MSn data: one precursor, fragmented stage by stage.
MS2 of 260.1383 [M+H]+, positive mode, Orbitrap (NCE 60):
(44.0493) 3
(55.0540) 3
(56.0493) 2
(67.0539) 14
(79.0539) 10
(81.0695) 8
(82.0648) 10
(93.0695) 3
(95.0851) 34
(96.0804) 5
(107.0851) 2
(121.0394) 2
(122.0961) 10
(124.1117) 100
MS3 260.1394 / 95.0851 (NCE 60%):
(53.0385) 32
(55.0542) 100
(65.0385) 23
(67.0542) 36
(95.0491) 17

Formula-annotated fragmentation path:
C14H18N3O2+, minus C7H7N3O2 gives C7H11+
{"formula": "C14H17N3O2", "smiles": "c1cc(-c2noc(C34CCCCC3NCC4)n2)co1"}
